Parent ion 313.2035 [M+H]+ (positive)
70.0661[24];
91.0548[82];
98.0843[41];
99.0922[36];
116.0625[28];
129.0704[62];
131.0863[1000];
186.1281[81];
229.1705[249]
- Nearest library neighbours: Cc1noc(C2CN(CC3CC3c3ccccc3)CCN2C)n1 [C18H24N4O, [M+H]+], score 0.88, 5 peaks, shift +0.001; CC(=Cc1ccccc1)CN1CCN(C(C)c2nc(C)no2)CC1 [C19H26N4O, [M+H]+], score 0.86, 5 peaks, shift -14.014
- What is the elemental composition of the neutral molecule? C18H24N4O
- State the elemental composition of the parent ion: C18H25N4O+
- Which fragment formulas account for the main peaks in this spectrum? 229.1705 C15H21N2+, 186.1281 C13H16N+, 131.0863 C10H11+, 129.0704 C10H9+, 99.0922 C5H11N2+, 98.0843 C5H10N2+, 91.0548 C7H7+
- Diagnostic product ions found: 91.0548 = benzyl/tropylium
- Which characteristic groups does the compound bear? tertiary amine, benzene ring, piperazine
- Structure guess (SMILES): C1C(c2nc(C)no2)N(C)CCN1CC1CCc2ccccc21
- Which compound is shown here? 4-[(2,3-dihydro-1H-inden-1-yl)methyl]-1-methyl-2-(3-methyl-1,2,4-oxadiazol-5-yl)piperazine
- Which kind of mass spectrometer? Bruker timsTOF Pro 2
- CE: 40 eV
